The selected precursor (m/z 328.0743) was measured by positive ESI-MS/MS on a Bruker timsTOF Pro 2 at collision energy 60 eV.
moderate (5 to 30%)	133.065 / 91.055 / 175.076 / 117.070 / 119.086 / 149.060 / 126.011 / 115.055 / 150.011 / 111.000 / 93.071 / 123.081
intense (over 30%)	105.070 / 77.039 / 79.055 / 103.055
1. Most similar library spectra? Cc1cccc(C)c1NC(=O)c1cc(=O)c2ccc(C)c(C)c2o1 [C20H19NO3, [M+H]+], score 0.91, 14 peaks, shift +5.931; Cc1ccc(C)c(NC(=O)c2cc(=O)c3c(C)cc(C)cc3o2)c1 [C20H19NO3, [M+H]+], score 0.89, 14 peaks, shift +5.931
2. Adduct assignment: [M+H]+
3. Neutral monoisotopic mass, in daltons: 327.0662
4. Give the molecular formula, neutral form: C18H14ClNO3
5. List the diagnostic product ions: 77.039 = phenyl
6. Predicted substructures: amide, benzene ring, aryl chloride
7. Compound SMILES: Cc1ccc2c(=O)cc(C(=O)Nc3ccc(Cl)cc3)oc2c1C
8. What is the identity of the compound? N-(4-chlorophenyl)-7,8-dimethyl-4-oxo-4H-chromene-2-carboxamide
